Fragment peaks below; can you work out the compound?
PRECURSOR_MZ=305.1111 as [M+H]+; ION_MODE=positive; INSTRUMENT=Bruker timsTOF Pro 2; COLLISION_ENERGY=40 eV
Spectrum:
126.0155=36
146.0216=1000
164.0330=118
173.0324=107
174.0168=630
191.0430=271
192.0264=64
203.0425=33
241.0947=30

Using [M+H]+, the arithmetic 305.1111 - 1.0073 gives 304.1038 Da for M.
Neutral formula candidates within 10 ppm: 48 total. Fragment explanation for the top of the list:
C8H21N2O8P +0.9 ppm, 95%
C13H15F3N2O3 +1.1 ppm, 100%
C11H12N8O3 +1.9 ppm, 100%
C9H17N6O4P -3.5 ppm, 100%
C10H17ClN6O3 -4.1 ppm, 100%
Same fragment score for C13H15F3N2O3 and C11H12N8O3; reported formula C13H15F3N2O3 (error +1.1 ppm, RDBE 6).
Going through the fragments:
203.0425 C8H6F3N2O+, loss of C5H10O2
191.0430 C7H6F3N2O+, loss of C6H10O2
174.0168 C7H3F3NO+, loss of C6H13NO2
173.0324 C7H4F3N2+, loss of C6H12O3
146.0216 C6H3F3N+, loss of C7H13NO3
126.0155 C6H2F2N+, loss of C7H14FNO3
Pretty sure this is CCC(C)C(NC(=O)c1ccc(C(F)(F)F)cn1)C(=O)O - formula checks out as C13H15F3N2O3.
